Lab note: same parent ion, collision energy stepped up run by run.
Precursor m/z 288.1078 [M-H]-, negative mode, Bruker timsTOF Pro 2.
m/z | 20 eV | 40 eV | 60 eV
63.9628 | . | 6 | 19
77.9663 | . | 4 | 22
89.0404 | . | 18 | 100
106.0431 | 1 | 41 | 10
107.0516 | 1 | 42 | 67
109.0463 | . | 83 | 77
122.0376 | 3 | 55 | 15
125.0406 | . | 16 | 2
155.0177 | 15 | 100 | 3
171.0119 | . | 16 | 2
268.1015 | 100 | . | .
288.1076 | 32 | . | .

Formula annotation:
C13H20FNO3S
SMILES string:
Cc1cccc(S(=O)(=O)NC(CO)C(C)(C)C)c1F
